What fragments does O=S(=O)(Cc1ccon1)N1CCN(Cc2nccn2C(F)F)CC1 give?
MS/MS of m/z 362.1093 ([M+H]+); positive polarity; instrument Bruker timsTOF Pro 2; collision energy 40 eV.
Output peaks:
83.061 3 C4H7N2+
97.077 8 C5H9N2+
98.084 19 C5H10N2+
244.076 100 C9H14N3O3S+
Collision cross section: 175.2
